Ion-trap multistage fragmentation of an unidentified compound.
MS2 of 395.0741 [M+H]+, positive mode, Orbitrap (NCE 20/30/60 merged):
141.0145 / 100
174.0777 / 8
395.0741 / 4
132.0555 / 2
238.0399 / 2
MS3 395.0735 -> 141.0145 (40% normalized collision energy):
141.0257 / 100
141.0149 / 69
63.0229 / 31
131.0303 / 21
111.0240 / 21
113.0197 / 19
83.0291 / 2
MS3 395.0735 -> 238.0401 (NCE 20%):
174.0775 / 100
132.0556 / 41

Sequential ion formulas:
C15H13F2N6O3S+ -(C8H10N6O2S)-> C7H3F2O+
Question: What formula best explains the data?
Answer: C15H12F2N6O3S
Question: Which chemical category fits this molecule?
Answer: Benzenoids > Benzene and substituted derivatives > Benzenesulfonamides
Question: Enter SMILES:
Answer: c1(Nc2ccc(S(N)(=O)=O)cc2)nc(N)n(C(=O)c2c(F)cccc2F)n1
